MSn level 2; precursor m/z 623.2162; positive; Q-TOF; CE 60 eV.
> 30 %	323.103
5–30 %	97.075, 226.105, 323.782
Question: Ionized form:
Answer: [2M+Na]+
Question: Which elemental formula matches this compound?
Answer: C13H20N2O4S
Question: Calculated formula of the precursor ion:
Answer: C26H40N4NaO8S2+
Question: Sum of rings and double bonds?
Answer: 5
Question: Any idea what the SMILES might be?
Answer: C1(CNC(=O)c2c(C)coc2C)CCN(S(C)(=O)=O)C1
